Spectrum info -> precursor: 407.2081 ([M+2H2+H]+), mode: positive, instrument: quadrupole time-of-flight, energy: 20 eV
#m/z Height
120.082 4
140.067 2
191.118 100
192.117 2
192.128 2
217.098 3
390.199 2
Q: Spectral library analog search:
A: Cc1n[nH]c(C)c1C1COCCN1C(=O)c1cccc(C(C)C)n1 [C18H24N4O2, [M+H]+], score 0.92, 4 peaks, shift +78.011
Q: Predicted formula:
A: C23H22N4O3
Q: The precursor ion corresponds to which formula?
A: C23H27N4O3+
Q: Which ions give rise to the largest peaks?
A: 217.098 C12H13N2O2+, 191.118 C11H15N2O+, 120.082 C8H10N+
Q: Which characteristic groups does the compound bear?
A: amide, imide, benzene ring
Q: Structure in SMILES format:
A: Cc1nc2ccc(C(=O)N(C)C3CC(=O)N(Cc4ccccc4)C3=O)cc2nc1C
Q: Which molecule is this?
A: N-(1-benzyl-2,5-dioxopyrrolidin-3-yl)-N,2,3-trimethylquinoxaline-6-carboxamide
